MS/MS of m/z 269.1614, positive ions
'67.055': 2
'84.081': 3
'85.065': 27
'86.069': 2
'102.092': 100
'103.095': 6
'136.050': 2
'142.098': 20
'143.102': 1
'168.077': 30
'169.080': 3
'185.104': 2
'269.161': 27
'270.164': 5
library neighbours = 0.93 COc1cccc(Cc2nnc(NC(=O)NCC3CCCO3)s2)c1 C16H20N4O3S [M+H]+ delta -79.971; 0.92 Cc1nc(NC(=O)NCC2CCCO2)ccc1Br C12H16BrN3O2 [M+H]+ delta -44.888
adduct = [M+H]+
candidate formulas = C12H20N4O3 (+2.2 ppm), C7H21ClN8O (+5.4 ppm), C10H17FN8 (-7.1 ppm), C11H24O7 (+7.2 ppm); 10 CHNOPSFCl formulas within 10 ppm
formula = C12H20N4O3
precursor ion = C12H21N4O3+
groups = methoxy, urea, pyrazole
smiles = COCCn1cc(NC(=O)NCC2CCCO2)cn1
instrument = Bruker timsTOF Pro 2
collision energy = 20 eV
ccs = 164.8
